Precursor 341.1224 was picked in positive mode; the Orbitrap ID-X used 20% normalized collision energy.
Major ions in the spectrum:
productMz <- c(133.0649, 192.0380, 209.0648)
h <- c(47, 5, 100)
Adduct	[M+H]+
Formula	C15H15F3N4O2
Smiles	C1(NC(=O)Nc2cnn(CC(F)(F)F)c2)c2ccccc2CC1O
